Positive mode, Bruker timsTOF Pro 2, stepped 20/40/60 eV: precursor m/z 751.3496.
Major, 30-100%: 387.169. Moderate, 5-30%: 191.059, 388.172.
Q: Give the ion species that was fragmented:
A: [2M+Na]+
Q: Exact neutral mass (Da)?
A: 364.1798
Q: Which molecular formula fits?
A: C19H25FN2O4
Q: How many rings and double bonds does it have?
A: 8
Q: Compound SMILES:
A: O=C(Nc1cc(NC(C)=O)ccc1F)C(C)(CC(=O)O)C1CCCCC1
